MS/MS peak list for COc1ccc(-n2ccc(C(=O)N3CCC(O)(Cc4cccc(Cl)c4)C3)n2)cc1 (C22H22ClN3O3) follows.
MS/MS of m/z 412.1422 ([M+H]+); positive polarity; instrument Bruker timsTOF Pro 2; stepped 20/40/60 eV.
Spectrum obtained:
HIGH (over 30%)	201.0663 [C11H9N2O2+]	412.1434 [C22H23ClN3O3+]
MID (5 to 30%)	158.0480	394.1329 [C22H21ClN3O2+]	142.0534 [C9H6N2+]	130.0532 [C8H6N2+]
LOW (up to 5%)	173.0713 [C10H9N2O+]	141.0457 [C8H10Cl+]
Ion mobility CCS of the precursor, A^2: 204.2
